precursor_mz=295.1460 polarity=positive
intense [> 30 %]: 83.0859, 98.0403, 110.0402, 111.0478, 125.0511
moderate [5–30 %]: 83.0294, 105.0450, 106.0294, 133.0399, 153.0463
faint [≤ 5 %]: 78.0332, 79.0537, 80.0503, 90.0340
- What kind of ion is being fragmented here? [M+H]+
- What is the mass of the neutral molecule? 294.1380
- Formula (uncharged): C15H19FN2O3
- Label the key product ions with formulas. 125.0511 C6H6FN2+, 111.0478 C6H6FN+, 83.0859 C6H11+
- Identify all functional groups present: amide, methoxy, carbamate, benzene ring, aryl fluoride
- Translate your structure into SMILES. COC(=O)Nc1cc(NC(=O)C2CCCCC2)ccc1F
- Instrument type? Bruker timsTOF Pro 2
- Collision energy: 60 eV
- Collision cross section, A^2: 170.9
